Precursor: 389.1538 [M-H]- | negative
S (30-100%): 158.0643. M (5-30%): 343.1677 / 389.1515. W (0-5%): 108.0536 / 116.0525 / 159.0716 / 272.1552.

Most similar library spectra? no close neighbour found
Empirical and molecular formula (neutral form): C20H26N2O4S
Key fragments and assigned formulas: 343.1677 C19H23N2O4-; 159.0716 C7H13NOS-; 158.0643 C7H12NOS-
Compute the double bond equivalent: 9
Any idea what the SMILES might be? CC(C)(C)NC(=O)C1CSCN1C(=O)C1CC1c1ccc2c(c1)OCCO2
Which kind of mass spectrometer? Bruker timsTOF Pro 2
Collision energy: stepped 20/40/60 eV
CCS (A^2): 198.0
